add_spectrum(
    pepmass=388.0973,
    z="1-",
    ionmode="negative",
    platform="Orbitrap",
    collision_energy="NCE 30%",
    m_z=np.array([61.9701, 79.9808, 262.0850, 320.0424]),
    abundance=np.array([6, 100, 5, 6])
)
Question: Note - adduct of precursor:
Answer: [M+HCOO]-
Question: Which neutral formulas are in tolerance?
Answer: C17H17N3O3S (+0.1 ppm), C17H15ClFN5 (-2.6 ppm), C14H18FN3O4S (-3.2 ppm); 38 CHNOPSFCl formulas within 5 ppm
Question: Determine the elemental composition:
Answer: C17H17N3O3S
